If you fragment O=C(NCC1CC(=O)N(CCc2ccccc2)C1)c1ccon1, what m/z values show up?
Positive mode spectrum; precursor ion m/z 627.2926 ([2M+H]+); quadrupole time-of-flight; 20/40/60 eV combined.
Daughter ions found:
**0-5%** 296.1396 [C17H18N3O2+]
**5-30%** 105.0702 [C8H9+]
**30-100%** 314.1506 [C17H20N3O3+]
CCS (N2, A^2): 240.1
